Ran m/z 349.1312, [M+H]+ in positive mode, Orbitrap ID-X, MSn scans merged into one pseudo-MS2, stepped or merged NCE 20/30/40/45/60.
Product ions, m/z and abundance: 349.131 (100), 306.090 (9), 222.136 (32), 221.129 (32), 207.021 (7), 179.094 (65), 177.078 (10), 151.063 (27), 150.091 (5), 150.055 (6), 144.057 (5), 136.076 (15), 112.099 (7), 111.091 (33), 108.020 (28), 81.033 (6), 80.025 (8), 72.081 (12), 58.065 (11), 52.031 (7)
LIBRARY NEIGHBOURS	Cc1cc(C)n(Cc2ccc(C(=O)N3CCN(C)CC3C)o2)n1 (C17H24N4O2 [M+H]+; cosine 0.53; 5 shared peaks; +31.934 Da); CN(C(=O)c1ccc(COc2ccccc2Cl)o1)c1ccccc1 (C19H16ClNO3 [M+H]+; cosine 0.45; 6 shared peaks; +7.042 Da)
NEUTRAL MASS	348.1241
FORMULA	C18H21ClN2O3
FRAGMENTS	222.136 C12H18N2O2+; 221.129 C12H17N2O2+; 111.091 C6H11N2+
RDBE	9
SMILES	C(C)N1CCN(C(=O)c2ccc(COc3cccc(Cl)c3)o2)CC1
NAME	1-{5-[(3-chlorophenoxy)methyl]-2-furoyl}-4-ethylpiperazine
